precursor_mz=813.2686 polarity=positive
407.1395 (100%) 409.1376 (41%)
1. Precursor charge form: [2M+H]+
2. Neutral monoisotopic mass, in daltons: 406.1309
3. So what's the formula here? C21H19ClN6O
4. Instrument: Bruker timsTOF Pro 2
5. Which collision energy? 20 eV
6. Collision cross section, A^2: 284.9
